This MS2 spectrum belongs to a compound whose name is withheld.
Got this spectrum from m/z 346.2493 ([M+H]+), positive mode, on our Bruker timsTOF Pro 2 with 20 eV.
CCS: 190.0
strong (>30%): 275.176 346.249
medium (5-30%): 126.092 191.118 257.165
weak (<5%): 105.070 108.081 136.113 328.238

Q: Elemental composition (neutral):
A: C20H31N3O2
Q: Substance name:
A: 2-{4-[(cyclopropylmethyl)amino]-4-(hydroxymethyl)piperidin-1-yl}-N-[(3-methylphenyl)methyl]acetamide
Q: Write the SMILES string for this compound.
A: Cc1cccc(CNC(=O)CN2CCC(CO)(NCC3CC3)CC2)c1
